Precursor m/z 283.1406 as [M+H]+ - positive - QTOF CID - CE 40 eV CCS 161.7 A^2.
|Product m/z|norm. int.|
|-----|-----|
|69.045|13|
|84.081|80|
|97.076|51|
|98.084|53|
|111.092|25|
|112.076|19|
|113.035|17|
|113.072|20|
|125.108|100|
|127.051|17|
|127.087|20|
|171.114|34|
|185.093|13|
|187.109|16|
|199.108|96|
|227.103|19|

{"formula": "C12H18N4O4", "name": "3-methyl-4-{2-[(3-methyl-1,2,4-oxadiazol-5-yl)methoxy]acetyl}-1,4-diazepan-2-one", "smiles": "Cc1noc(COCC(=O)N2CCCNC(=O)C2C)n1"}
